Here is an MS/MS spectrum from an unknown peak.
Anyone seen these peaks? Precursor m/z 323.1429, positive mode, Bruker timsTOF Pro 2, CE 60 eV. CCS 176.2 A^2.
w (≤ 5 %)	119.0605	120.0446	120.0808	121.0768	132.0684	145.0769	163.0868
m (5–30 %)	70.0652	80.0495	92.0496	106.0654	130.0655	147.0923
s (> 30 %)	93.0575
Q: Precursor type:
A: [M+H]+
Q: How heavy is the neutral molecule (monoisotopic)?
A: 322.1351
Q: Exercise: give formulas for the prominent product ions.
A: 147.0923 C9H11N2+; 130.0655 C9H8N+; 121.0768 C7H9N2+; 106.0654 C7H8N+; 93.0575 C6H7N+; 92.0496 C6H6N+; 80.0495 C5H6N+; 70.0652 C4H8N+
Q: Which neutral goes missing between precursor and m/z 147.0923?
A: C7H12O3S
Q: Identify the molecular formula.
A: C16H22N2O3S
Q: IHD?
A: 7
Q: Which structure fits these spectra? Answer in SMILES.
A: O=C(CS(=O)(=O)C1CCCC1)N1CCCC1c1ccncc1
Q: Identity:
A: 2-(cyclopentanesulfonyl)-1-[2-(pyridin-4-yl)pyrrolidin-1-yl]ethan-1-one
